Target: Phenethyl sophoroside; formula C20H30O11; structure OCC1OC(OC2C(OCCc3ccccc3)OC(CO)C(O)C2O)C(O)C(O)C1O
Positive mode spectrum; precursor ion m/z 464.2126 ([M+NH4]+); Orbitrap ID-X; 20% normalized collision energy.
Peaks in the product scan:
85.0282 388 C4H5O2+
91.0387 28 C3H7O3+
97.0283 80 C5H5O2+
105.0697 20 C8H9+
127.0389 270 C6H7O3+
145.0496 999 C6H9O4+
163.0603 418 C6H11O5+
285.1345 85 C14H21O6+
325.1143 71 C12H21O10+
